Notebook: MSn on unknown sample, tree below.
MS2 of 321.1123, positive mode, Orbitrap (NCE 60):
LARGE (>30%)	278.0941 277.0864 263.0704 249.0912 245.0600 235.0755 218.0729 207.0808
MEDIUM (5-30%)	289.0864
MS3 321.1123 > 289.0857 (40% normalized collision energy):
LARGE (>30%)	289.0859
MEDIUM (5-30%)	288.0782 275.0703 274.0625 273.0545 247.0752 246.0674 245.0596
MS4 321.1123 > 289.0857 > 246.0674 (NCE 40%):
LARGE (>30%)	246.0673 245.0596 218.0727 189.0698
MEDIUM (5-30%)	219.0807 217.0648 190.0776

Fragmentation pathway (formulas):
C20H17O4+ -(CH4O)-> C19H13O3+ -(C2H3O)-> C17H10O2+
{"adduct": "[M+H-H2O]+", "formula": "C20H18O5", "smiles": "COc1ccc2oc(C(O)c3c(C)oc4ccc(OC)cc34)cc2c1"}
